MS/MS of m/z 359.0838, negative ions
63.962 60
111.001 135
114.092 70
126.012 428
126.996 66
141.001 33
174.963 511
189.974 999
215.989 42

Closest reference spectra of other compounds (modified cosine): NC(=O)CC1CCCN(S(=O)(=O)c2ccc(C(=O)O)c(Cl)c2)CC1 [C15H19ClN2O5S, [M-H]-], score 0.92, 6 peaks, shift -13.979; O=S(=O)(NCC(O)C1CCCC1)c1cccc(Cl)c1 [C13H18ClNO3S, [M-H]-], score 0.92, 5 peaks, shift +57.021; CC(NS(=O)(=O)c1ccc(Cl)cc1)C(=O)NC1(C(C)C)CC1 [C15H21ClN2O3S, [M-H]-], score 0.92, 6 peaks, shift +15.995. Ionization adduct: [M-H]-. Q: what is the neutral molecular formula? C15H21ClN2O4S. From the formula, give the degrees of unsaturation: 6. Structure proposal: CC(NS(=O)(=O)c1ccc(Cl)cc1)C(=O)NCC1(O)CCCC1. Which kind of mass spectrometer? Orbitrap ID-X. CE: NCE 60%.
